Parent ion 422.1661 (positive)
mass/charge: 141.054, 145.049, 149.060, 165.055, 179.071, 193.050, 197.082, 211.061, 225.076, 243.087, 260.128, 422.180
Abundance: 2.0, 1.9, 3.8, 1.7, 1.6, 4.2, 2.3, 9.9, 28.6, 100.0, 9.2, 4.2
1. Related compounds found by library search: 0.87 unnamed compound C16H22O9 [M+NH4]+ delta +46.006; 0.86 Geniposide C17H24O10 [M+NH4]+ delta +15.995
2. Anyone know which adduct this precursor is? [M+NH4]+
3. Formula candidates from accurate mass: C17H24O11 (+1.0 ppm), C15H20N10S2 (+2.2 ppm), C14H25ClN8S2 (-2.3 ppm), C19H24N4O2S2 (-4.4 ppm); 83 CHNOPSFCl formulas within 5 ppm
4. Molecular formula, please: C17H24O11
5. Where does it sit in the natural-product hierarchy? Terpenoids / Monoterpenoids / Iridoids monoterpenoids
6. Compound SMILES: C(=O)(O)C1CCC2C(C(=O)OC)=COC(OC3OC(CO)C(O)C(O)C3O)C12
7. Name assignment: 11-Methylforsythide
8. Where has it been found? Forsythia europaea
9. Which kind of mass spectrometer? Orbitrap ID-X
10. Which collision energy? NCE 20
